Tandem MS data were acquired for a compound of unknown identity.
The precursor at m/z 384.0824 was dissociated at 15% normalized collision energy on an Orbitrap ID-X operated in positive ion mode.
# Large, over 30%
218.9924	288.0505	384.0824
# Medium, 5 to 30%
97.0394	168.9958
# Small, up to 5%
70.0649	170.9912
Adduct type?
[M+H]+
Which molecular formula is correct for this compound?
C16H15F2N3O4S
Structure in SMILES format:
O=C(c1ccccc1S(=O)(=O)C(F)F)N1CCC(Oc2cccnn2)C1
